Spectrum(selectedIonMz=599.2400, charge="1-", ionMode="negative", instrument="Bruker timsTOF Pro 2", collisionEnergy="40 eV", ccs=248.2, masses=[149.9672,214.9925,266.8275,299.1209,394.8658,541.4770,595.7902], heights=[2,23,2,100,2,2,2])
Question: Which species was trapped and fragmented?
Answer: [2M-H]-
Question: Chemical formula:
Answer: C15H16N4O3
Question: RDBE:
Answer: 10
